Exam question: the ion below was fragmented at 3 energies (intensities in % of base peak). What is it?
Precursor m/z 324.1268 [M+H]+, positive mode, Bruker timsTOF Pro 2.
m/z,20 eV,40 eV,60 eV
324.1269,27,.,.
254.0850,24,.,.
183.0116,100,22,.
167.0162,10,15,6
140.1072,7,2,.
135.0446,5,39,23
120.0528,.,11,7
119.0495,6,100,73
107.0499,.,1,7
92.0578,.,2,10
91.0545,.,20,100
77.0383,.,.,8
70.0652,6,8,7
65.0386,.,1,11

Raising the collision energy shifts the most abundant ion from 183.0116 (C8H7O3S+) to 91.0545 (C7H7+).
Formula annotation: C16H21NO4S. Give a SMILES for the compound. O=S(=O)(c1ccc2c(c1)CCO2)N(CC1CCOC1)C1CC1.
